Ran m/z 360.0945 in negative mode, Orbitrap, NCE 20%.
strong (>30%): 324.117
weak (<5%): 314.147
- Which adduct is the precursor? [M+Cl]-
- Molecule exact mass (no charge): 325.1249
- Candidate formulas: C18H19N3OS (+0.7 ppm), C15H17F2N3O3 (+4.0 ppm), C9H20ClN7O4 (-4.4 ppm), C13H19F4N3S (+4.7 ppm); 24 CHNOPSFCl formulas within 5 ppm
- Provide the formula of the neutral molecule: C18H19N3OS
- Major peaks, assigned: 324.117 C18H18N3OS-
- SMILES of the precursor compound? c1ccccc1CNc1nc2sc3c(c2c(=O)n1C)CCCC3
